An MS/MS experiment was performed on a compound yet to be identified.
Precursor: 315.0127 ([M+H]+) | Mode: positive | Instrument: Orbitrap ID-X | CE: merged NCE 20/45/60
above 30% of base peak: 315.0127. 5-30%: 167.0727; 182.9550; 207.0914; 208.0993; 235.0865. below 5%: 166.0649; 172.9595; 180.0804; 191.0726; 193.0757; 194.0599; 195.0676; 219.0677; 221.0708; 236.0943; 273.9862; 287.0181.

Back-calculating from [M+H]+, 315.0127 - 1.0073 yields a neutral mass of 314.0054 Da.
Elemental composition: C15H11BrN2O, -0.2 ppm, RDBE 11.
My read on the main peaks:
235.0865 C15H11N2O+, loss of hydrogen bromide (BrH)
208.0993 C14H12N2+, loss of CBrO
207.0914 C14H11N2+, loss of CHBrO
Observed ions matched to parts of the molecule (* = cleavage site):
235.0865 *c1ccc(-n2nc(C)c3ccccc(=O)c32)cc1
Here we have 1-(4-bromophenyl)-3-methylcyclohepta[c]pyrazol-8(1H)-one, C15H11BrN2O, whose SMILES is c1ccc2c(C)nn(-c3ccc(Br)cc3)c2c(=O)c1.
